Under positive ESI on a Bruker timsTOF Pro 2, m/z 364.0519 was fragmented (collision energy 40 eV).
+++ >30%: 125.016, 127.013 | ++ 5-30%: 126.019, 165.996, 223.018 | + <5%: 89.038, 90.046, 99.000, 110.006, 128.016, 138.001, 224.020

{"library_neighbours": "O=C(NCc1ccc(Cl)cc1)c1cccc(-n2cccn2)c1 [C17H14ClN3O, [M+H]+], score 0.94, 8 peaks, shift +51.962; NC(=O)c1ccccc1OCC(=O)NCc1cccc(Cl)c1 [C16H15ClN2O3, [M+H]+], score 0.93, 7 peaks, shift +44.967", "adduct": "[M+H]+", "neutral_mass": "363.0444", "formula": "C16H14ClN3O3S", "fragments": "223.018 C9H7N2O3S+, 165.996 C7H4NO2S+, 125.016 C7H6Cl+, 89.038 C7H5+", "diagnostic_ions": "125.016 = chlorobenzyl", "smiles": "Cn1c(=O)c2cc(C(=O)NCc3ccccc3Cl)sc2n(C)c1=O"}
